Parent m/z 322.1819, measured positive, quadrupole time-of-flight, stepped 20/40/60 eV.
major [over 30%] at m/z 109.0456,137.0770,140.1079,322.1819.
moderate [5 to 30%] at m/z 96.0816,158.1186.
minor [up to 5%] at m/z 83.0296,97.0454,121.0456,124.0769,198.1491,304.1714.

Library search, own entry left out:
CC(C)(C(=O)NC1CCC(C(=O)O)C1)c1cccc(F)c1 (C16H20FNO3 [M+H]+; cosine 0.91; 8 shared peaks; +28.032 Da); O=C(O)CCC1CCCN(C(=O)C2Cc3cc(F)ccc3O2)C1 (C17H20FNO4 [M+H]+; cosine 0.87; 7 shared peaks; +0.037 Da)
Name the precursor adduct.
[M+H]+
Determine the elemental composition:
C18H24FNO3
Report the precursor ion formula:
C18H25FNO3+
What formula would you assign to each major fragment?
158.1186 C8H16NO2+; 140.1079 C8H14NO+; 137.0770 C9H10F+; 109.0456 C7H6F+; 96.0816 C6H10N+
Structure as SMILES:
CC(C)(C(=O)N1CCCC(CCC(=O)O)C1)c1ccc(F)cc1
Compound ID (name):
3-{1-[2-(4-fluorophenyl)-2-methylpropanoyl]piperidin-3-yl}propanoic acid
